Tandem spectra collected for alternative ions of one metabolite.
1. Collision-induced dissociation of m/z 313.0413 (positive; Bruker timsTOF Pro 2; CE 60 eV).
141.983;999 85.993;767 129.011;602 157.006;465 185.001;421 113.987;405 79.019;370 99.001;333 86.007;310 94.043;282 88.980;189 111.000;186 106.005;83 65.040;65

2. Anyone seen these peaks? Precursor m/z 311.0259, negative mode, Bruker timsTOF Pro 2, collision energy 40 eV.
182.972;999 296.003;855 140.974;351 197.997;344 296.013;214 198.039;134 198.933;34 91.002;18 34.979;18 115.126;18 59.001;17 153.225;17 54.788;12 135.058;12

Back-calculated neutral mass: 312.0340 from 313.0413 as [M+H]+; 312.0332 from 311.0259 as [M-H]-.
- Write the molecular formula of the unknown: C13H13ClN2O3S
- Main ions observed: from the [M+H]+ precursor, 157.006 C7H6ClO2+; 113.987 C5H3ClO+; 111.000 C6H4Cl+; 86.007 C3H4NS+
- Which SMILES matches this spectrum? COc1cc(C(=O)N(C)Cc2nccs2)cc(Cl)c1O
